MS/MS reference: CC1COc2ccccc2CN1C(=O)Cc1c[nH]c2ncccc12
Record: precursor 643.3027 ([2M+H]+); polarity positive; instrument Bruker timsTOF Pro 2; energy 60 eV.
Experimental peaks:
131.0612 ... 153 = C8H7N2+
133.0763 ... 23 = C8H9N2+
159.0558 ... 49 = C9H7N2O+
162.0910 ... 33 = C10H12NO+
164.1083 ... 27 = C10H14NO+
216.1133 ... 62 = C12H14N3O+
322.1561 ... 999 = C19H20N3O2+
